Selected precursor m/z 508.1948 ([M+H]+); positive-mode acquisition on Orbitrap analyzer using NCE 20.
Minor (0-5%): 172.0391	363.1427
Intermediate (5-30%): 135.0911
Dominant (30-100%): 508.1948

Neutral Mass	507.1882
Candidate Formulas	C27H24F3N5O2 (-1.4 ppm), C16H35ClFN7O4S2 (+2.1 ppm), C23H34N5O2PS2 (-3.2 ppm); 153 CHNOPSFCl formulas within 5 ppm
Formula	C27H24F3N5O2
Fragments	172.0391 C10H6NO2+; 135.0911 C8H11N2+
Smiles	O=C(Nc1cc(C(F)(F)F)ccc1N1CCN(Cc2ccccn2)CC1)c1ccc(-c2ccncc2)o1
Name	SPHINX31
